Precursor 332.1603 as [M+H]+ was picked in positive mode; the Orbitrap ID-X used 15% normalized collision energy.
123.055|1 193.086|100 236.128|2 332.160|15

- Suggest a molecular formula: C17H21N3O4
- RDBE: 9
- Which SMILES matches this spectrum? CCOc1ccc(C(=O)NCCn2ncccc2=O)cc1OCC
